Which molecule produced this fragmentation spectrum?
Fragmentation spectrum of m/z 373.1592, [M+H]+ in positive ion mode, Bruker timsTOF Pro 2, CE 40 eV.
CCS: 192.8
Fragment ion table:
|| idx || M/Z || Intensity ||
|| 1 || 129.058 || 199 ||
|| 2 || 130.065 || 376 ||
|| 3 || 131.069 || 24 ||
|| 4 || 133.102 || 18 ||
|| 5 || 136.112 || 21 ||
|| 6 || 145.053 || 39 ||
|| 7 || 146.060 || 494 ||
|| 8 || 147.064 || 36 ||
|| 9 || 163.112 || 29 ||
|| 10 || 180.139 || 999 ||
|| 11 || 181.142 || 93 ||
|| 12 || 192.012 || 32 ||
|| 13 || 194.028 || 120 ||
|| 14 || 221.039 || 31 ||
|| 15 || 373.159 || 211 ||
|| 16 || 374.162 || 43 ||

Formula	C20H24N2O3S
Name	rac-(3aR,6aR)-1-(quinoline-6-sulfonyl)-hexahydro-1H-spiro[cyclopenta[b]pyrrole-3,4'-oxane]
Smiles	O=S(=O)(c1ccc2ncccc2c1)N1CC2(CCOCC2)C2CCCC21
